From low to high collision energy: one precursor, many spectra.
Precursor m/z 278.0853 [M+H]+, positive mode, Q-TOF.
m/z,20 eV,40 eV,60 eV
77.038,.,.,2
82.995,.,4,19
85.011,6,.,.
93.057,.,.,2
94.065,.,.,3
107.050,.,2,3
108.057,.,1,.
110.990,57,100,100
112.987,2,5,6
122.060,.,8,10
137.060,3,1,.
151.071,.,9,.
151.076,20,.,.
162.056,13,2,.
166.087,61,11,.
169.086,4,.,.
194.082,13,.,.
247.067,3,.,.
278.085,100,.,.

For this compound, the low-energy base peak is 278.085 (C14H16NO3S+) and the high-energy base peak is 110.990 (C5H3OS+).
Neutral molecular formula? C14H15NO3S
Q: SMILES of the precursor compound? COc1cc(C)c(NC(=O)c2cccs2)cc1OC
